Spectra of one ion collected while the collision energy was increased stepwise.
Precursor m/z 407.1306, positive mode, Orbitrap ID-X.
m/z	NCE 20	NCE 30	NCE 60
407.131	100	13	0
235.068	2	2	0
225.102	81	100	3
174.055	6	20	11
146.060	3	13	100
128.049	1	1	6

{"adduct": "[M+H]+", "fragments": "225.102 C14H13N2O+", "formula": "C22H16F2N4O2", "smiles": "O=C(c1nccc2ccccc12)N1CCCC1c1nc(-c2ccc(F)cc2F)no1", "name": "1-{2-[3-(2,4-DIFLUOROPHENYL)-1,2,4-OXADIAZOL-5-YL]PYRROLIDINE-1-CARBONYL}ISOQUINOLINE"}
